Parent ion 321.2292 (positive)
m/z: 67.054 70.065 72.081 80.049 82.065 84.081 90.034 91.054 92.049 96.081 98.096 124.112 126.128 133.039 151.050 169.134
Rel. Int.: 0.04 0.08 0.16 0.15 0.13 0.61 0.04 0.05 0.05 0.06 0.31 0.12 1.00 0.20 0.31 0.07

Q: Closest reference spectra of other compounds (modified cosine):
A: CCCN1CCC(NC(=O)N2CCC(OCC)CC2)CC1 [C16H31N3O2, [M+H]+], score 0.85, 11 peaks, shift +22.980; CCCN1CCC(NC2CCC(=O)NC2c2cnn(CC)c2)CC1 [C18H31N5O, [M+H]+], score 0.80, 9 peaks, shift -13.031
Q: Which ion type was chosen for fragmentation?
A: [M+H]+
Q: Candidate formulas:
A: C17H28N4O2 (+2.2 ppm), C15H33N2O3P (-3.0 ppm), C17H36OS2 (+3.6 ppm), C14H32N4O2S (-8.3 ppm); 12 CHNOPSFCl formulas within 10 ppm
Q: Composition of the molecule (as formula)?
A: C17H28N4O2
Q: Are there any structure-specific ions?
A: 84.081 = tetrahydropyridinium (piperidine type)
Q: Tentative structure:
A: CCCN1CCC(NC(=O)NCc2ccnc(OCC)c2)CC1
Q: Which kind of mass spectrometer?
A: Bruker timsTOF Pro 2
Q: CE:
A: 60 eV
Q: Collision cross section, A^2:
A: 181.2
